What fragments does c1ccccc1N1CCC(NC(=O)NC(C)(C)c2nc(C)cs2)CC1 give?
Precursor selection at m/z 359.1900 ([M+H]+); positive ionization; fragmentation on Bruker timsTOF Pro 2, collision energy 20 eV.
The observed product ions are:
over 30% at m/z 140.0533 / 203.1187 / 157.0801.
5 to 30% at m/z 183.0591 / 359.1908 / 177.1392.
up to 5% at m/z 220.1447 / 160.1125 / 159.0760.
CCS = 187.3
